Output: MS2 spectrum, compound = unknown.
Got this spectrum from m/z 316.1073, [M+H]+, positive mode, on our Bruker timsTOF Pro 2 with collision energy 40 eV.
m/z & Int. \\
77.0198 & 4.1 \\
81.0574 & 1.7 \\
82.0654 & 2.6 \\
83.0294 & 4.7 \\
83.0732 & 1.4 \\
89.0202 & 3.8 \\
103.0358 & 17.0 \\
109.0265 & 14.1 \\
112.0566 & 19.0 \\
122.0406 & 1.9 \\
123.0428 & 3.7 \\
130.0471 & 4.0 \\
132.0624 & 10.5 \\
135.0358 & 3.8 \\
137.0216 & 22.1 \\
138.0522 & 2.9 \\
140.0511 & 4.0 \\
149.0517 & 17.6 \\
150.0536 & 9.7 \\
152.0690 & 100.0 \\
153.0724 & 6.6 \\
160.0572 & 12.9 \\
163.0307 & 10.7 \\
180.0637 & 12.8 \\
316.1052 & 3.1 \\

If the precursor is [M+H]+, then M = 316.1073 - 1.0073 = 315.1000 Da.
formula_candidates=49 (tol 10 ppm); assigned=C14H13F4N3O; error=+1.7 ppm; rdbe=8
Proposed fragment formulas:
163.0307 C8H4FN2O+, loss of C6H10F3N
152.0690 C6H9F3N+, loss of C8H5FN2O
150.0536 C6H7F3N+, loss of C8H7FN2O
132.0624 C6H8F2N+, loss of C8H6F2N2O
109.0265 C4H4F3+, loss of C10H10FN3O
103.0358 C5H5F2+, loss of C9H9F2N3O
77.0198 C3H3F2+, loss of C11H11F2N3O
Fragment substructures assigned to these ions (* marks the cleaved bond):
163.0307 *c1nc(-c2ccccc2F)no1
152.0690 *C1CN(C)CC1C(F)(F)F
150.0536 *C1CN(C)CC1C(F)(F)F
Top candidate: 3-(2-fluorophenyl)-5-[1-methyl-4-(trifluoromethyl)pyrrolidin-3-yl]-1,2,4-oxadiazole, C14H13F4N3O, SMILES CN1CC(c2nc(-c3ccccc3F)no2)C(C(F)(F)F)C1
Closely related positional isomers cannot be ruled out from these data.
